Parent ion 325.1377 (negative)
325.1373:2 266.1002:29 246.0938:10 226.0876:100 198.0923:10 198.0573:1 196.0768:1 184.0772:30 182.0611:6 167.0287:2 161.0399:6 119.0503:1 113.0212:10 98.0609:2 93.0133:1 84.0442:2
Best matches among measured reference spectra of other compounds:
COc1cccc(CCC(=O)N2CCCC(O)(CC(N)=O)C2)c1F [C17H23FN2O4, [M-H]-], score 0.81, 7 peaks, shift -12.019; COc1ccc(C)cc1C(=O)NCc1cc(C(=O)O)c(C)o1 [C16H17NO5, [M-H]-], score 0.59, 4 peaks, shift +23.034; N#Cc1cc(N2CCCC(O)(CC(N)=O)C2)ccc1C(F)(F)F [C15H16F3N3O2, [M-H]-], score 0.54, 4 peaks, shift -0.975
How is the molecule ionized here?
[M-H]-
Based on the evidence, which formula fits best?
C16H20F2N2O3
Annotated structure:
NC(=O)CC1(O)CCCN(C(=O)CCc2cccc(F)c2F)C1
Instrument:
Bruker timsTOF Pro 2
Collision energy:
stepped 20/40/60 eV
Collision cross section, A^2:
172.2
